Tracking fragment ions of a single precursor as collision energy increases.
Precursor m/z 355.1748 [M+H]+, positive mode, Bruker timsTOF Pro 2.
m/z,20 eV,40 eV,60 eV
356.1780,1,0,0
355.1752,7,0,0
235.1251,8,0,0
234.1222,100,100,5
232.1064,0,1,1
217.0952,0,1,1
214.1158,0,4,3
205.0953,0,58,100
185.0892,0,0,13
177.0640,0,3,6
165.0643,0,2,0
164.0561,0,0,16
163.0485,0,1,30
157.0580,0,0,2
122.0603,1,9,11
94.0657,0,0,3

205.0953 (C9H12F3N2+) becomes the base peak at high energy, while 234.1222 (C10H15F3N3+) holds that role at low energy.
Formula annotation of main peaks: 234.1222 C10H15F3N3+; 205.0953 C9H12F3N2+; 164.0561 C6H7F3N2+; 163.0485 C6H6F3N2+; 122.0603 C7H8NO+
Neutral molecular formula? C17H21F3N4O
Molecular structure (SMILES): n1(C)cc(C(F)(F)F)nc1C1CCCN(C(=O)c2[nH]c(C)cc2C)C1
